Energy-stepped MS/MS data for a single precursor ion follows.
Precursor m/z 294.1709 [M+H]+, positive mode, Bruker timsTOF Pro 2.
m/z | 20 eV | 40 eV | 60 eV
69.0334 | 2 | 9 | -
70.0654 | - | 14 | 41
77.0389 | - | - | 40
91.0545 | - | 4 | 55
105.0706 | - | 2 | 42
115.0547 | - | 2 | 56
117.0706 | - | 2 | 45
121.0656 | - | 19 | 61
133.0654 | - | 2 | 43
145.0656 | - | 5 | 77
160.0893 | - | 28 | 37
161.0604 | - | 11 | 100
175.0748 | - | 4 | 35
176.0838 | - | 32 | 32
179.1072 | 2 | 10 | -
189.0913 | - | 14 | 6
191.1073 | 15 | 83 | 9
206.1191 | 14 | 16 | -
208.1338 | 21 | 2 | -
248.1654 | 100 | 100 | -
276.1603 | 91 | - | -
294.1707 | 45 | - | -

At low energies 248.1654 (C15H22NO2+) dominates the spectrum; 161.0604 (C10H9O2+) does so at high energies.
Q: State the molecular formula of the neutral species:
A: C16H23NO4
Q: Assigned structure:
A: COc1cc(OC)cc(C2CCN(C(=O)C(C)(C)O)C2)c1
